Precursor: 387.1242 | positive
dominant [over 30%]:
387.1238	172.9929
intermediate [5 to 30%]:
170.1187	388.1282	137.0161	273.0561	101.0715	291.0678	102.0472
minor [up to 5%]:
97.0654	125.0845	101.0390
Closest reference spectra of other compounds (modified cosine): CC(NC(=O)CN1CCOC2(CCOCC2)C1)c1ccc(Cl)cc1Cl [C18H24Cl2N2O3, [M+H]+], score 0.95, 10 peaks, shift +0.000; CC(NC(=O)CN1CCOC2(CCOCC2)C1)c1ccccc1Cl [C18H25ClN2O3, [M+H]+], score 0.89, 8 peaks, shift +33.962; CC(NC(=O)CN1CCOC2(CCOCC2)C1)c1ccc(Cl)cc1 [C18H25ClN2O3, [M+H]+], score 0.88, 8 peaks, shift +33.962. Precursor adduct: [M+H]+. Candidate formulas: C18H24Cl2N2O3 (+1.4 ppm), C14H25ClF2N4S2 (-2.1 ppm), C24H18O5 (+3.9 ppm), C15H23ClF3N2O2P (+8.1 ppm); 148 CHNOPSFCl formulas within 10 ppm. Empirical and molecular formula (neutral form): C18H24Cl2N2O3. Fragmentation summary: 172.9929 C8H7Cl2+, 170.1187 C9H16NO2+, 137.0161 C8H6Cl+. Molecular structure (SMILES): CC(NC(=O)CN1CCOC2(CCOCC2)C1)c1ccc(Cl)c(Cl)c1. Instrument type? Bruker timsTOF Pro 2. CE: stepped 20/40/60 eV. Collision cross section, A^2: 192.6.
